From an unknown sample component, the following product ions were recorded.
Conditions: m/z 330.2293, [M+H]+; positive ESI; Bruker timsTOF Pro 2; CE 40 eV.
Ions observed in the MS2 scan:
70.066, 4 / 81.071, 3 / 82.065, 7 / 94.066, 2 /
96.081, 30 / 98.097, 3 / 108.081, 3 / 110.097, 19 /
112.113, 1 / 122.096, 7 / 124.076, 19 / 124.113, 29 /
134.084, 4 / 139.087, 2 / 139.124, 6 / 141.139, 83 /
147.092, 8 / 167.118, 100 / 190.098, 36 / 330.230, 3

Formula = C18H27N5O
Smiles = CN1CCC2CCN(C(=O)NCCc3cnc(C4CC4)nc3)C2C1
Name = N-[2-(2-cyclopropylpyrimidin-5-yl)ethyl]-6-methyl-octahydro-1H-pyrrolo[2,3-c]pyridine-1-carboxamide
